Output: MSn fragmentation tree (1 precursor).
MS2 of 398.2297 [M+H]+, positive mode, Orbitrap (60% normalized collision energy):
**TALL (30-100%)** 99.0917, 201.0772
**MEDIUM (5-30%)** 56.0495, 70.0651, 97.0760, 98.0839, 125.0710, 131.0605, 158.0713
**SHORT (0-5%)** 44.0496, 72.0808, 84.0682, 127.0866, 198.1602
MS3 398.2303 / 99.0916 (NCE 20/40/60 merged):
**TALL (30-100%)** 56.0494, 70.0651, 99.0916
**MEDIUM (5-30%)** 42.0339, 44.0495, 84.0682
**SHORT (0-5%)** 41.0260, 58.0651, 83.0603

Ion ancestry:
C20H28N7O2+, minus C15H17N5O2 gives C5H11N2+
FORMULA: C20H27N7O2
SMILES: O=C(CN1CCN(C(=O)NCc2cccnc2-n2ccnc2)CC1)N1CCCC1
